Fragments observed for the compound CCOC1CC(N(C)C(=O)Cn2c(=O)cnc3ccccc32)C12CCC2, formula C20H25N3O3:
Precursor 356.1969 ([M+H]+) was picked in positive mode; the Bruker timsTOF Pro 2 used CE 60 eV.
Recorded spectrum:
{"mz_array": [65.041,70.064,77.039,83.050,91.055,96.046,119.055,119.062,131.055,131.061,132.069,133.075,155.047,187.048], "intensity_array": [5,5,19,4,19,5,7,8,15,100,6,5,5,5]}
Ion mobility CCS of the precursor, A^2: 193.2
